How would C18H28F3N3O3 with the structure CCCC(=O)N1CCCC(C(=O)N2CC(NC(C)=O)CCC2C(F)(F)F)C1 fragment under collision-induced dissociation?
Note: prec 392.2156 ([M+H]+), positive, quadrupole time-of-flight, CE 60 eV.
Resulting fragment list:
69.0704 33
84.0816 999
112.0763 955
152.0687 280
154.1235 27
211.1057 33
